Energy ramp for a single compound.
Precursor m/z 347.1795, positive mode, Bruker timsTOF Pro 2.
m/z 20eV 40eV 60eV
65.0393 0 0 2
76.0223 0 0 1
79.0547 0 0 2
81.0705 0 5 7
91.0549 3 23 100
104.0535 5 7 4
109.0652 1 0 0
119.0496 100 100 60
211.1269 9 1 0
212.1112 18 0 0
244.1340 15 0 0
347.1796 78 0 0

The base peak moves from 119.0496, C8H7O+, at the lowest energy to 91.0549, C7H7+, at the highest.
- Precursor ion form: [M+H]+
- What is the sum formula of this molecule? C19H26N2O2S
- Structure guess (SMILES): Cc1ccc(C(=O)NC2CCC(C(=O)N3CCSCC3)CC2)cc1
- Can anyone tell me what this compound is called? 4-methyl-N-[4-(thiomorpholine-4-carbonyl)cyclohexyl]benzamide
